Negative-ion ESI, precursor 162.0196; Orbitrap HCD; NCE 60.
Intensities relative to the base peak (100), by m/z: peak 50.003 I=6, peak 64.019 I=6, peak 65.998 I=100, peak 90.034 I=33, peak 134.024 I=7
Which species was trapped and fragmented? [M-H]-
Note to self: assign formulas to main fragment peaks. 90.034 C6H4N-
Which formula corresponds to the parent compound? C8H5NO3
Identified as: 6-hydroxy-2,3-dihydro-1H-indole-2,3-dione
Resolved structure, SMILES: N1C(=O)C(=O)c2ccc(O)cc21
